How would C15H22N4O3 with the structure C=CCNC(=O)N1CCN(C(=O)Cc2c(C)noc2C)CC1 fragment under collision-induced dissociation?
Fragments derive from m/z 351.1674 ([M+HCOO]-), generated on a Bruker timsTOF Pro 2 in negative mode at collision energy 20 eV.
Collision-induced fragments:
[181.0994 ... 185; 222.1251 ... 999; 305.1609 ... 329]
Ion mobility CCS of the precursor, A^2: 184.3
